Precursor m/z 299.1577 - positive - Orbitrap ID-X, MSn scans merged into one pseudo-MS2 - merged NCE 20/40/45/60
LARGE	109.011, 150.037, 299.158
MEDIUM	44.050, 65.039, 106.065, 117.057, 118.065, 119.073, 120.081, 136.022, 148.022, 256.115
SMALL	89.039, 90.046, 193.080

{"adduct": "[M+H]+", "precursor_ion": "C18H23N2S+", "fragments": "256.115 C16H18NS+; 150.037 C8H8NS+; 136.022 C7H6NS+; 120.081 C8H10N+; 118.065 C8H8N+; 117.057 C8H7N+; 109.011 C6H5S+; 44.050 C2H6N+", "formula": "C18H22N2S", "rdbe": "9", "class": "Organoheterocyclic compounds > Diazinanes > Piperazines", "smiles": "Cc1ccc(Sc2ccccc2N2CCNCC2)c(C)c1", "name": "Vortioxetine"}
